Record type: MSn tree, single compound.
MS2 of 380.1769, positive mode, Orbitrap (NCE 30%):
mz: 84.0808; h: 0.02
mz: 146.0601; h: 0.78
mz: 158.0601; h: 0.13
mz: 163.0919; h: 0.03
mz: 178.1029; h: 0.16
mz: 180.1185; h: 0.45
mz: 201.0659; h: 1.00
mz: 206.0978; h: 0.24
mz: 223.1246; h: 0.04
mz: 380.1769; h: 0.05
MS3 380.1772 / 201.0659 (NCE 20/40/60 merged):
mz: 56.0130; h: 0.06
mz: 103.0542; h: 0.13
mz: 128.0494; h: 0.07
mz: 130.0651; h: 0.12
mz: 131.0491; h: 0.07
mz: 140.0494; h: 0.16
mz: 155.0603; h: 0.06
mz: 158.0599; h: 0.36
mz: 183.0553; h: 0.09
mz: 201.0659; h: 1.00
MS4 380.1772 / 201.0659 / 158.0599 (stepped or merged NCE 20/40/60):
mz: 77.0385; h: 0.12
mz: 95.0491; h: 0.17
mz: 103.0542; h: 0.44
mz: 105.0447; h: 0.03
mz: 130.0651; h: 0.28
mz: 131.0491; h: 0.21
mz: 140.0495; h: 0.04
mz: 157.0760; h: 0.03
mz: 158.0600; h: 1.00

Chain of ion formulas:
C22H23FN3O2+, minus C11H14FN gives C11H9N2O2+, minus CHNO gives C10H8NO+
Q: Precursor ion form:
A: [M+H]+
Q: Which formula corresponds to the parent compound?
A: C22H22FN3O2
Q: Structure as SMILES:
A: O=C(NCc1c[nH]c(=O)c2ccccc12)N1CCCCC1c1ccc(F)cc1
